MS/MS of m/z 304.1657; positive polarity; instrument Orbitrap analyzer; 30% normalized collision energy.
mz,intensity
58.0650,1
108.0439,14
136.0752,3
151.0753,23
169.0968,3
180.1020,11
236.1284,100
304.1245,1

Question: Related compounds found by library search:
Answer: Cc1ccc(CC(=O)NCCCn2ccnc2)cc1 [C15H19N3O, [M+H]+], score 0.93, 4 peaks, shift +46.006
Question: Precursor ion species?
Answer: [M+H]+
Question: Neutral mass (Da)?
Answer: 303.1583
Question: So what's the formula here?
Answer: C16H21N3O3
Question: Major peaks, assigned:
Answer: 236.1284 C13H18NO3+, 180.1020 C10H14NO2+, 151.0753 C9H11O2+
Question: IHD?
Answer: 8
Question: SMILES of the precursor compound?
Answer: c1(CC(=O)NCCCn2ccnc2)ccc(OC)c(OC)c1
